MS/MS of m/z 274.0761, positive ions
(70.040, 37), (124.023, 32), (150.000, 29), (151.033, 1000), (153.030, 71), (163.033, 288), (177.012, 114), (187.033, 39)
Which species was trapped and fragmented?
[M+H]+
Formulas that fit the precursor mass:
C12H11N5OS (+1.4 ppm), C8H16FNO6S (+2.1 ppm), C10H18Cl2FNO2 (-3.8 ppm), C6H14Cl2FN7 (+6.0 ppm); 32 CHNOPSFCl formulas within 10 ppm
Molecular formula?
C12H11N5OS
Proposed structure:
O=C(CCn1cncn1)Nc1nc2ccccc2s1
MS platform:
Bruker timsTOF Pro 2
Collision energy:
40 eV
CCS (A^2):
157.6
